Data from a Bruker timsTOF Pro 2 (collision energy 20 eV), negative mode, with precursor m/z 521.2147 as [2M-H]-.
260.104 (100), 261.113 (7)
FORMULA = C13H15N3O3
